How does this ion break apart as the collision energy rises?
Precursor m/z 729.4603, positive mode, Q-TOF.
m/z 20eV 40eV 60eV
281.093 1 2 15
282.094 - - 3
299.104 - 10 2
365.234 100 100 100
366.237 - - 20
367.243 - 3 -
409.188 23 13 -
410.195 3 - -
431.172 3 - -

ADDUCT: [2M+H]+
FRAGMENTS: 365.234 C22H29N4O+
FORMULA: C22H28N4O
NAME: 1-[4-(7-ethyl-1H-indol-3-yl)piperidin-1-yl]-3-(1-methyl-1H-imidazol-5-yl)propan-1-one
SMILES: CCc1cccc2c(C3CCN(C(=O)CCc4cncn4C)CC3)c[nH]c12
